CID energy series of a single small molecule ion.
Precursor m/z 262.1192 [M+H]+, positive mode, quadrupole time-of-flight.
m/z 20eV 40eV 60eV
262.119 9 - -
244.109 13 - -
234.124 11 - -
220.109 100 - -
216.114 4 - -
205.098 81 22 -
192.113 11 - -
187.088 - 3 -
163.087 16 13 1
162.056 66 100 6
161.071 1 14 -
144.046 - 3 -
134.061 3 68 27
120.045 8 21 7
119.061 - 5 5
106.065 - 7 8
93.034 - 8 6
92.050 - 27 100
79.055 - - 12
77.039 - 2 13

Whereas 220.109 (C11H14N3O2+) is the most intense fragment under gentle conditions, 92.050 (C6H6N+) prevails under harsh ones.
Q: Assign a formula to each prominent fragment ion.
244.109 C13H14N3O2+; 234.124 C12H16N3O2+; 220.109 C11H14N3O2+; 205.098 C11H13N2O2+; 192.113 C10H14N3O+; 163.087 C9H11N2O+; 162.056 C9H8NO2+; 161.071 C9H9N2O+
Elemental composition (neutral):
C13H15N3O3
Common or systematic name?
N-[3-(3-oxopiperazine-1-carbonyl)phenyl]acetamide
Candidate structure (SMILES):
CC(=O)Nc1cccc(C(=O)N2CCNC(=O)C2)c1
